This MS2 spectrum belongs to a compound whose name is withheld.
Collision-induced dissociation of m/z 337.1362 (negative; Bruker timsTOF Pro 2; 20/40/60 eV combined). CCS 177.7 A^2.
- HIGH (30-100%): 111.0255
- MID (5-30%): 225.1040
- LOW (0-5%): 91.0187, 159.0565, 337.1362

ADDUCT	[M-H]-
FORMULA	C20H19FN2O2
SMILES	O=C(c1cccc2cc[nH]c12)N1CCCC1COc1ccc(F)cc1
